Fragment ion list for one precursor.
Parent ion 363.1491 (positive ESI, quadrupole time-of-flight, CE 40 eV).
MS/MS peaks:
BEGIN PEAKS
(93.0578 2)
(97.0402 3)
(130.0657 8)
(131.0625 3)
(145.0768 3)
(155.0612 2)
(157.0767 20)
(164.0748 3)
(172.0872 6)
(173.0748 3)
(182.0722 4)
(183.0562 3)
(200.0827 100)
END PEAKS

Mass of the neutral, [M+H]+ basis: 363.1491 - 1.0073 = 362.1418 Da
93 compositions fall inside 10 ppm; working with C17H22N4O3S (+1.6 ppm; RDBE 9).
Breaking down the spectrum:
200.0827 C11H10N3O+, loss of C6H13NO2S
182.0722 C11H8N3+, loss of C6H15NO3S
172.0872 C10H10N3+, loss of C7H13NO3S
157.0767 C10H9N2+, loss of C7H14N2O3S
145.0768 C9H9N2+, loss of C8H14N2O3S
Annotation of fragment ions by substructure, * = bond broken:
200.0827 *C(=O)Nc1cn(-c2ccccc2)nc1C
172.0872 *Nc1cn(-c2ccccc2)nc1C
157.0767 *c1cn(-c2ccccc2)nc1C
145.0768 *c1cn(-c2ccccc2)nc1*
The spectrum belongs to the C17H22N4O3S compound Cc1nn(-c2ccccc2)cc1NC(=O)N(CCS(C)(=O)=O)C1CC1.
